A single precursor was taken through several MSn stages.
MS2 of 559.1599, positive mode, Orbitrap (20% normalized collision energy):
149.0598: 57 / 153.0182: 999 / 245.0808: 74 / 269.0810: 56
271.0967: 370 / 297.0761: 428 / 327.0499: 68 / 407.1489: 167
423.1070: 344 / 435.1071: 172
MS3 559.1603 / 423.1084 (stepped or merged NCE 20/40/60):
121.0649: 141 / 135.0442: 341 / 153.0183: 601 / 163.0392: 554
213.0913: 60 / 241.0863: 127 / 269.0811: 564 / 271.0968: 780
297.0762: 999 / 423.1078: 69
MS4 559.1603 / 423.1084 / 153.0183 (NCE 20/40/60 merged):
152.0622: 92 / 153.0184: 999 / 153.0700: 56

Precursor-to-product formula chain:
C31H27O10+, minus C8H8O2 gives C23H19O8+, minus C16H14O4 gives C7H5O4+
PRECURSOR_TYPE: [M+H]+. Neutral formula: C31H26O10. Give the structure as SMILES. O1c2cc(O)c(C3C(=O)c4c(O)cc(O)cc4OC3c3ccc(OC)cc3)c(O)c2CC(O)C1c1ccc(O)cc1.
